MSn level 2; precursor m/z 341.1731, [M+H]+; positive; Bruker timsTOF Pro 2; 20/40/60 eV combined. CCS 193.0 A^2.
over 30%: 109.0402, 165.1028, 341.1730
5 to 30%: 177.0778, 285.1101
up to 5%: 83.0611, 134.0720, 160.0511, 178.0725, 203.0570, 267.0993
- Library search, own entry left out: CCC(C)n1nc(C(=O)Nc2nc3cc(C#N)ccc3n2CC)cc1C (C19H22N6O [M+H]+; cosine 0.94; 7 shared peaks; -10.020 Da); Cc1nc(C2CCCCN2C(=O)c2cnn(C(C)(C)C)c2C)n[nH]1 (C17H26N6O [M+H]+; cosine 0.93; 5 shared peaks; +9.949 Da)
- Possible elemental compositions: C15H33O2PS2 (-0.4 ppm), C15H29ClO6 (+1.6 ppm), C15H25N4O3P (-1.8 ppm), C17H20N6O2 (+3.1 ppm), C14H21F5N4 (-8.3 ppm); 47 CHNOPSFCl formulas within 10 ppm
- Top-ranked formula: C17H20N6O2
- Write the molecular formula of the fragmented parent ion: C17H21N6O2+
- Can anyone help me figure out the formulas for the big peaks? 285.1101 C13H13N6O2+, 177.0778 C8H9N4O+, 165.1028 C9H13N2O+, 160.0511 C8H6N3O+, 109.0402 C5H5N2O+
- Identify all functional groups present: amide; benzene ring; imidazole; pyrazole
- Translate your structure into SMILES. CCC(C)n1nc(C(=O)Nc2nc3cc(C(N)=O)ccc3[nH]2)cc1C
- Record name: 2-[1-(butan-2-yl)-5-methyl-1H-pyrazole-3-amido]-1H-1,3-benzodiazole-5-carboxamide
